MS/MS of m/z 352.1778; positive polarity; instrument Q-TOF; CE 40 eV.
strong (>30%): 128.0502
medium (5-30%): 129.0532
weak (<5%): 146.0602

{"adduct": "[M+H]+", "neutral_mass": "351.1695", "formula": "C19H21N5O2", "precursor_ion": "C19H22N5O2+", "fragments": "128.0502 C9H6N+", "smiles": "CCn1c(C2CCN(C(=O)c3ccc4ccccc4n3)CC2)n[nH]c1=O"}
